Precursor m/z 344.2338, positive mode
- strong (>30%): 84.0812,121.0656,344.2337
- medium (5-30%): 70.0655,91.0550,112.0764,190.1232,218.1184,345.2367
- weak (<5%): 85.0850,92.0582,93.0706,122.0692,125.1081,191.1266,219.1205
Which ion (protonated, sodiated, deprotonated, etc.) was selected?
[M+H]+
Formulas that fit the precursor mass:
C15H32F3N3S (-1.1 ppm), C20H29N3O2 (+1.6 ppm), C10H27F2N9O2 (+2.8 ppm), C13H26FN9O (+6.1 ppm), C17H30F5N (-9.7 ppm); 21 CHNOPSFCl formulas within 10 ppm
So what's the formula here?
C20H29N3O2
Main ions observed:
121.0656 C8H9O+, 91.0550 C7H7+, 84.0812 C5H10N+
Identify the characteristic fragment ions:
91.0550 = benzyl/tropylium, 70.0655 = pyrrolinium (proline/pyrrolidine immonium)
Top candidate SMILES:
O=C(COc1ccccc1CN1CCN2CCCC2C1)N1CCCC1
Instrument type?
Bruker timsTOF Pro 2
CE:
stepped 20/40/60 eV
Collision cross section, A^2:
182.8
